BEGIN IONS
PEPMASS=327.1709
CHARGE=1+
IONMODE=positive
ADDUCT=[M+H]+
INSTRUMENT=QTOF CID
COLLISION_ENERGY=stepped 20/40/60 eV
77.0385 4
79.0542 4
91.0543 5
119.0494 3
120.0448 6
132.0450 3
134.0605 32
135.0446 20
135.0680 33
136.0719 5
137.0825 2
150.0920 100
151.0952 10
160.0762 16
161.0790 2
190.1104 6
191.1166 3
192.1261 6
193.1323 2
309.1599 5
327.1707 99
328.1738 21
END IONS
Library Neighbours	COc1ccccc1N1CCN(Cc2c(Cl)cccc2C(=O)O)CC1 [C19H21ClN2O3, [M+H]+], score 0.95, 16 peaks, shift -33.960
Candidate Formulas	C11H24ClFN6O2 (+0.9 ppm), C19H22N2O3 (+1.8 ppm), C16H26ClF3O (+3.7 ppm), C14H22F4N2O2 (+5.8 ppm), C13H27ClN2O5 (+8.5 ppm); 38 CHNOPSFCl formulas within 10 ppm
Formula	C19H22N2O3
Fragments	192.1261 C11H16N2O+, 190.1104 C11H14N2O+, 160.0762 C10H10NO+, 150.0920 C9H12NO+, 135.0680 C8H9NO+, 135.0446 C8H7O2+, 134.0605 C8H8NO+, 120.0448 C7H6NO+
Diagnostic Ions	91.0543 = benzyl/tropylium; 77.0385 = phenyl
Groups	carboxylic acid, methoxy, tertiary amine, aniline nitrogen, benzene ring, piperazine
Smiles	c1ccc(N2CCN(Cc3ccccc3C(=O)O)CC2)c(OC)c1
Name	2-{[4-(2-methoxyphenyl)piperazin-1-yl]methyl}benzoic acid
